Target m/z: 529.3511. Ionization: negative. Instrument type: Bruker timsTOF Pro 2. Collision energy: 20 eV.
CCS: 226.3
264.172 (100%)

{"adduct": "[2M-H]-", "formula": "C14H23N3O2", "fragments": "264.172 C14H22N3O2-"}
